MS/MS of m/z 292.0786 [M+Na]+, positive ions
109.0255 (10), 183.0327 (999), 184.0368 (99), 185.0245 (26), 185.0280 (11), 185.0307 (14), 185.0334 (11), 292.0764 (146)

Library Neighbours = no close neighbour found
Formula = C13H16FNO2S
Groups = amide, benzene ring, aryl fluoride
Smiles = O=C(CS(=O)Cc1ccccc1F)NCC1CC1
Instrument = Bruker timsTOF Pro 2
Collision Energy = 20 eV
Ccs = 168.5
